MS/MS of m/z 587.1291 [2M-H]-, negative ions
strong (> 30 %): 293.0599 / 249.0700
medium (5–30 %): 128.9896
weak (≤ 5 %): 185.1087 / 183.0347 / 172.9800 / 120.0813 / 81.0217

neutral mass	294.0674
formula	C13H14N2O4S
smiles	Cc1cccc(NS(=O)(=O)c2c[nH]c(C(=O)O)c2)c1C
name	4-[(2,3-dimethylphenyl)sulfamoyl]-1H-pyrrole-2-carboxylic acid
instrument	Bruker timsTOF Pro 2
collision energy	20/40/60 eV combined
ccs	229.5
